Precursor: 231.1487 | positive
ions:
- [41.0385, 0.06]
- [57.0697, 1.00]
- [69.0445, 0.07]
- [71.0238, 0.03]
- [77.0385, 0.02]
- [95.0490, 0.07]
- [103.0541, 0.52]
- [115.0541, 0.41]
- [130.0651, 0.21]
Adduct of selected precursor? [M+H]+. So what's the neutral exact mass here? 230.1419. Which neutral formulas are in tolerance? C14H18N2O (-2.1 ppm), C9H18F4N2 (+3.5 ppm), C7H15FN8 (+4.6 ppm). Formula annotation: C14H18N2O. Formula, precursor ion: C14H19N2O+. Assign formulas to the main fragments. 130.0651 C9H8N+, 115.0541 C9H7+, 103.0541 C8H7+, 95.0490 C6H7O+, 57.0697 C4H9+. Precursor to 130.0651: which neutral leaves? C5H11NO. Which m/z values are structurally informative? 77.0385 = phenyl; 57.0697 = butyl cation. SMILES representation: CC(C)(C)C(=O)N1N=CCC1c1ccccc1. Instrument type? Orbitrap ID-X. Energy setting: 60% (normalized).
